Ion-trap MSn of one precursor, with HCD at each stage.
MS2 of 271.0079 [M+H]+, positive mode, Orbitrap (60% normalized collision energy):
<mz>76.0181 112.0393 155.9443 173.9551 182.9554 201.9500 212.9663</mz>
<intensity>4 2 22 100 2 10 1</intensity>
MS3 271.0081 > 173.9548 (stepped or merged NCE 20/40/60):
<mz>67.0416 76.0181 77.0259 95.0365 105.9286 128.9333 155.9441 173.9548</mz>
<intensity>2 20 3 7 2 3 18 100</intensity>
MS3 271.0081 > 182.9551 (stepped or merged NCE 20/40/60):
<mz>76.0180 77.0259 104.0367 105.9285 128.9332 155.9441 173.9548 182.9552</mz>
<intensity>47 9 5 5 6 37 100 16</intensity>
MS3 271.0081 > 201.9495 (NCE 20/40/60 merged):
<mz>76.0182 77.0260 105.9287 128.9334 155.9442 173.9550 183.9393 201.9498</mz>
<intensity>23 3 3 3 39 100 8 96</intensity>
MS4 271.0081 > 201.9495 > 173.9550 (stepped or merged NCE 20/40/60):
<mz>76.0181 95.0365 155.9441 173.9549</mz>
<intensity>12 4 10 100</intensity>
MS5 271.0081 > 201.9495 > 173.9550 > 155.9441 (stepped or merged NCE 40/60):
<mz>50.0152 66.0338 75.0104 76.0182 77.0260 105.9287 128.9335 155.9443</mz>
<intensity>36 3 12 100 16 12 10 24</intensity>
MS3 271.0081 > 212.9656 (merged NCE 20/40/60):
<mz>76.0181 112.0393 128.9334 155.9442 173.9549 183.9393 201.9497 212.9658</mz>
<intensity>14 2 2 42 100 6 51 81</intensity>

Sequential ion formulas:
C10H12BrN2O2+ -(C4H8O2)-> C6H4BrN2+
C10H12BrN2O2+ -(C3H6O)-> C7H6BrN2O+
1. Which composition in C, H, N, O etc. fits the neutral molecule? C10H11BrN2O2
2. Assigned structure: C1C(CO)CN1C(=O)c1ccc(Br)cn1
